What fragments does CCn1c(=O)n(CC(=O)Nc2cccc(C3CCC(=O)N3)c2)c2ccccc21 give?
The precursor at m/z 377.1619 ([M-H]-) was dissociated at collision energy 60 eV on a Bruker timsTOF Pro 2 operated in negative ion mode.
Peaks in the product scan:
strong (>30%): 133.041 161.072
medium (5-30%): 117.046 132.033 175.088
weak (<5%): 82.030 118.030 131.060
